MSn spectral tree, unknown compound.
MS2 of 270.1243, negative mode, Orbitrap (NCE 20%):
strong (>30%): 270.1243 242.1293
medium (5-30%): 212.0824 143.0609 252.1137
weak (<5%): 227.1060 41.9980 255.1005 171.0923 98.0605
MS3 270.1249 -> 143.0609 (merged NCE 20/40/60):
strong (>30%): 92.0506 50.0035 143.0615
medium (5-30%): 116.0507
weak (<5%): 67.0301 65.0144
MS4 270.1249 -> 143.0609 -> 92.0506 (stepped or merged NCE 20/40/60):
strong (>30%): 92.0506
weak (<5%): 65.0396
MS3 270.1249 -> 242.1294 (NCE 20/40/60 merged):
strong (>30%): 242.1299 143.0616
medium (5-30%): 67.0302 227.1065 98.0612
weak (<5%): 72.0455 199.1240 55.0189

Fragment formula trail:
C15H16N3O2- -(C6H9NO2)-> C9H7N2- -(C3HN)-> C6H6N-
C15H16N3O2- -(CO)-> C14H16N3O-
ADDUCT: [M-H]-
FORMULA: C15H17N3O2
SMILES: CC(NC(=O)C1(O)CC1)c1ccc(-n2ccnc2)cc1
